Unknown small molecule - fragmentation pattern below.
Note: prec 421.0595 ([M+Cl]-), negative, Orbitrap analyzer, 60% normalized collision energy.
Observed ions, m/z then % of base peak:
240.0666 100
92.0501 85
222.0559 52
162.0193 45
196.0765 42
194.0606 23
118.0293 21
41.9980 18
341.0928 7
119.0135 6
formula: C22H14N2O5
smiles: O=C(O)c1cccc(NC(=O)c2ccc3c(c2)C(=O)N(c2ccccc2)C3=O)c1
